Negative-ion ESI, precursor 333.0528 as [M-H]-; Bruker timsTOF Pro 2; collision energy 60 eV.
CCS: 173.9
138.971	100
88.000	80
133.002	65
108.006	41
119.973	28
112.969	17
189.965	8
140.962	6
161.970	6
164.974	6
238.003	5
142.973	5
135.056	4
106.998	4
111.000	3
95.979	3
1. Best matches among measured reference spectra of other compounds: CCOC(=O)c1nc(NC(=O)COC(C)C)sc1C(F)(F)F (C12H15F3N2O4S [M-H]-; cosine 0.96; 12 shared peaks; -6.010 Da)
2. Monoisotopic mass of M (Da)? 334.0599
3. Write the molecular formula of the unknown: C13H13F3N2O3S
4. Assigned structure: O=C(CCCC#C)Nc1nc(C(=O)OCC)c(C(F)(F)F)s1
5. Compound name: ethyl 2-(hex-5-ynamido)-5-(trifluoromethyl)-1,3-thiazole-4-carboxylate
